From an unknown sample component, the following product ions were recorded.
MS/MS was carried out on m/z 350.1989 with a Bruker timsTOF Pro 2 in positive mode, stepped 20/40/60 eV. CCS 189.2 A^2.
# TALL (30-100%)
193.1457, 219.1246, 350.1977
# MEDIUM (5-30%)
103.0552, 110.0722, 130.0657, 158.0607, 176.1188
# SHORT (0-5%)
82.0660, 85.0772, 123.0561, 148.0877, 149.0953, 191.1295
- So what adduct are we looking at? [M+H]+
- Assigned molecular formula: C20H23N5O
- Functional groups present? amide, benzene ring, indole, piperidine
- What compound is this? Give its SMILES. c12cc(C)ccc1[nH]c(C(=O)N1CCC(c3nnc4n3CCC4)CC1)c2
- Compound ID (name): 5-methyl-2-(4-{5H,6H,7H-pyrrolo[2,1-c][1,2,4]triazol-3-yl}piperidine-1-carbonyl)-1H-indole
